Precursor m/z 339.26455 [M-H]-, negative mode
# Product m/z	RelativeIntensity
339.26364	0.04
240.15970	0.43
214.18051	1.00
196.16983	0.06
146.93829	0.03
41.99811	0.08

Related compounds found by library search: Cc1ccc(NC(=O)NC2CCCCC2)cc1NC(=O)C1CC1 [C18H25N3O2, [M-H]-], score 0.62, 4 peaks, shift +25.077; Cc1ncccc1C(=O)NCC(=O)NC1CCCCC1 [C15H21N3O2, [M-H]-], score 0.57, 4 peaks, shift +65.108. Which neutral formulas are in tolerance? C19H36N2O3 (-2.3 ppm), C12H33FN8O2 (+2.3 ppm), C17H35F3N2O (+4.9 ppm). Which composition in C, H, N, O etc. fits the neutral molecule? C19H36N2O3. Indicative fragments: 41.99811 = cyanate. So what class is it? Lipids and lipid-like molecules > Fatty Acyls > Fatty acids and conjugates. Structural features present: carboxylic acid, urea, long alkyl chain. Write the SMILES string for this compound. O=C(O)CCCCCCCCCCCNC(=O)NC1CCCCC1. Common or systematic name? CUDA. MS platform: Orbitrap ID-X. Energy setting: NCE 30%.
